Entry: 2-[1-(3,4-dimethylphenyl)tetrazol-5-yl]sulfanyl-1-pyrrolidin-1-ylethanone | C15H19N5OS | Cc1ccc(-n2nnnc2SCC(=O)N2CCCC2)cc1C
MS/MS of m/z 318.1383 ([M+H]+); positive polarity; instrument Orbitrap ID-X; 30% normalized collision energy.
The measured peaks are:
70.0649:5
72.0806:4
91.0537:6
98.0596:20
102.0368:100
112.0754:5
116.0525:11
144.0473:94
177.0478:6
191.0634:7
219.0586:3
247.1260:4
